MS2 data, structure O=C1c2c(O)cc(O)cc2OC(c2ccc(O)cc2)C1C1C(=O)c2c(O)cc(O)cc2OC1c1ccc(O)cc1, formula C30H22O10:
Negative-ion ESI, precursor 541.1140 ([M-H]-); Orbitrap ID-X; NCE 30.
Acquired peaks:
       mz Rel. Int.       ion
 415.0815      0.20 C24H15O7-
 371.0915      0.22 C23H15O5-
 341.0293      0.07  C17H9O8-
 311.0550      0.07 C17H11O6-
 309.0393      0.31  C17H9O6-
 229.0494      0.07  C13H9O4-
 151.0028      0.38   C7H3O4-
 125.0236      1.00   C6H5O3-
